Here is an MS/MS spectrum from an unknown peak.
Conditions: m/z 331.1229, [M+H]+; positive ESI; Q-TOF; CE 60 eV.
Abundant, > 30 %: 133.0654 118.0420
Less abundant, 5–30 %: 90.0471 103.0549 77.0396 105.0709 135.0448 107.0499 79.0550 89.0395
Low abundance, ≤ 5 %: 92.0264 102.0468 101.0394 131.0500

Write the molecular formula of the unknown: C16H18N4O2S. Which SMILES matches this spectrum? CCn1c(C)nnc1SCc1ncc(-c2cccc(OC)c2)o1.
